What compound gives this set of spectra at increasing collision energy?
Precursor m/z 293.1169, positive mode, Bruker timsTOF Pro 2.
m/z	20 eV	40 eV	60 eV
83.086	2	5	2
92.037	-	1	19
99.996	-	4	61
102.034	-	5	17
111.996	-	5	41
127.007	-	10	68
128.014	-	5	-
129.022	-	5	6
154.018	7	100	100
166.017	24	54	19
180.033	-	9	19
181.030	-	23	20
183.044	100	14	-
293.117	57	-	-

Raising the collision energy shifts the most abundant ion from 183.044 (C7H8ClN4+) to 154.018 (C6H5ClN3+).
Q: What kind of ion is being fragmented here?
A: [M+H]+
Q: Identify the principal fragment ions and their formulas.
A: 183.044 C7H8ClN4+, 166.017 C7H5ClN3+, 154.018 C6H5ClN3+
Q: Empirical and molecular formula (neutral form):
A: C14H17ClN4O
Q: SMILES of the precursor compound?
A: C=C(C)CC(C)C(=O)NCc1nnc2c(Cl)cccn12
